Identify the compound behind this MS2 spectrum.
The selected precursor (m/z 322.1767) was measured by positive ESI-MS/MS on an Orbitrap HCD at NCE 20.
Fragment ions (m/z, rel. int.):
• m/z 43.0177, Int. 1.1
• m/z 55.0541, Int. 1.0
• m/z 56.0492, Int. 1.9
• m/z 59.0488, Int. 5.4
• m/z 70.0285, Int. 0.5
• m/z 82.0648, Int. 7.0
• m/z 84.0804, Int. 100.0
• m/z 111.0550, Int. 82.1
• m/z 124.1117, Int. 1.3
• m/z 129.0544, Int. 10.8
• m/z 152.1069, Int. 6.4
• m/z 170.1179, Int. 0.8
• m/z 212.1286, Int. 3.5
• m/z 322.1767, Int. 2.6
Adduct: [M+H]+
Formula: C16H23N3O4
Smiles: CC(=O)OC(C)(C)C(=O)N1CCC(Oc2ccnc(C)n2)CC1
